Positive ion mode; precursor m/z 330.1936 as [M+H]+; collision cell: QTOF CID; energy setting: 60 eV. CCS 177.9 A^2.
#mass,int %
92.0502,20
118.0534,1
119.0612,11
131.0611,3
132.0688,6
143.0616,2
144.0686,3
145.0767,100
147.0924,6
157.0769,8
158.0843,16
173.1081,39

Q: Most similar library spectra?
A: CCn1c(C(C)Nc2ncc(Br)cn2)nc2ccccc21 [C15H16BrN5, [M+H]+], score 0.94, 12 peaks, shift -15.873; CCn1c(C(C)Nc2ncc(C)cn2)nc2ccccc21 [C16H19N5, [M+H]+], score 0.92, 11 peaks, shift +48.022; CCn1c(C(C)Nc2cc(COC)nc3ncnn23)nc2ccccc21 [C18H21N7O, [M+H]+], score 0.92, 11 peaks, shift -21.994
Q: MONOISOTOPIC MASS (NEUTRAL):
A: 329.1852
Q: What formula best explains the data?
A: C17H23N5O2
Q: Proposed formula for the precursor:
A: C17H24N5O2+
Q: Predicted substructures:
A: amide, urea, benzene ring, imidazole
Q: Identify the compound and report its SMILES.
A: CCn1c(C(C)NC(=O)CNC(=O)NC2CC2)nc2ccccc21
